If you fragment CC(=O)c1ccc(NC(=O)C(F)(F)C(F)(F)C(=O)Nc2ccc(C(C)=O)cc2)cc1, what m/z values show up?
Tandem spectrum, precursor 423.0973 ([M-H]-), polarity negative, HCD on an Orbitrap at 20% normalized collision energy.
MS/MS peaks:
134.060 = 100
160.039 = 9
242.042 = 4
262.048 = 45
288.027 = 3
423.095 = 31
